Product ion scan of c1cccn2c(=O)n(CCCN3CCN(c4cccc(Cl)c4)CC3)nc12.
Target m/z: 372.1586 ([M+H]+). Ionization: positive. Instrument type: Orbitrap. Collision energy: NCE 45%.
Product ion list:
mass	relative abundance %	assignment
96.0440	2
133.0757	3	C8H9N2+
148.0503	60	C7H6N3O+
148.0867	15	C8H10N3+
176.0818	100	C9H10N3O+
